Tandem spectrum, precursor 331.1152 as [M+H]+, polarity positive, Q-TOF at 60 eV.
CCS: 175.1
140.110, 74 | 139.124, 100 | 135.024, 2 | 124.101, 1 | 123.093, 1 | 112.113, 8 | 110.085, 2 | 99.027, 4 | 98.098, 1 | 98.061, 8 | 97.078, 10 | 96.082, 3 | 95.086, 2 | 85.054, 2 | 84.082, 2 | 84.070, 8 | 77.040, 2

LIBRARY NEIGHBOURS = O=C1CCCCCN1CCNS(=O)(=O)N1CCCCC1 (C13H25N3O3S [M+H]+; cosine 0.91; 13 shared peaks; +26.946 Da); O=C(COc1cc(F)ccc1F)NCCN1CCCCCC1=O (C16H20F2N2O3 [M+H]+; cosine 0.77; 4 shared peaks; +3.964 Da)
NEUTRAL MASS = 330.1072
FORMULA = C14H22N2O3S2
FRAGMENTS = 140.110 C8H14NO+, 139.124 C8H15N2+, 97.078 C5H9N2+
SMILES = CCc1ccc(S(=O)(=O)NCCN2CCCCCC2=O)s1
